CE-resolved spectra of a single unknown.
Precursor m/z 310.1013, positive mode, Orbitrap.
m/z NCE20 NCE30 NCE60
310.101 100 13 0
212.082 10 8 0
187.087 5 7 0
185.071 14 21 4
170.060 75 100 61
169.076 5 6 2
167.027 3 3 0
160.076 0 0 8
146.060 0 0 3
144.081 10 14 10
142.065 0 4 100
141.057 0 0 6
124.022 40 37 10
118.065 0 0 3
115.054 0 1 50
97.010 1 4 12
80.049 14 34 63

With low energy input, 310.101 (C17H16N3OS+) is the prominent product ion; with high energy input, 142.065 (C10H8N+) is.
Which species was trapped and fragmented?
[M+H]+
Write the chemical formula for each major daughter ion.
185.071 C11H9N2O+, 170.060 C11H8NO+, 144.081 C10H10N+, 142.065 C10H8N+, 124.022 C6H6NS+, 97.010 C5H5S+
Formula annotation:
C17H15N3OS
Proposed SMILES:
Cc1ccsc1C=NNC(=O)c1ccc(-n2cccc2)cc1
